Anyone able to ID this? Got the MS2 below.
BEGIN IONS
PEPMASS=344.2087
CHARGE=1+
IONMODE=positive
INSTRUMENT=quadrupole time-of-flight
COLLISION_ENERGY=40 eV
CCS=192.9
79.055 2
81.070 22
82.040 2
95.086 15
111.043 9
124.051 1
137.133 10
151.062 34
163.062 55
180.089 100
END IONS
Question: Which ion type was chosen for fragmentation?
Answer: [M+H]+
Question: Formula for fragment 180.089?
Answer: C7H10N5O+
Question: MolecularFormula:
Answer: C18H25N5O2
Question: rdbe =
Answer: 9
Question: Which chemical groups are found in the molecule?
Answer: amide
Question: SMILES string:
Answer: O=C(NCCc1nnc2c(=O)[nH]ccn12)C1CCC2CCCCC2C1
Question: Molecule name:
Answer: N-(2-{8-oxo-7H,8H-[1,2,4]triazolo[4,3-a]pyrazin-3-yl}ethyl)-decahydronaphthalene-2-carboxamide
